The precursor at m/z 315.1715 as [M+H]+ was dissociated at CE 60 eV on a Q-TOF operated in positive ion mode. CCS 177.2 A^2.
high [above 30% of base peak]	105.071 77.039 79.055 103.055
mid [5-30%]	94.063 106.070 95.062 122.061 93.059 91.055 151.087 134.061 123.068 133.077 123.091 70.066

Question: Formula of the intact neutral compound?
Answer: C18H22N2O3
Question: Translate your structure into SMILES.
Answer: Cc1ccc(OCC(=O)N2CCCC2c2cc(C)on2)c(C)c1
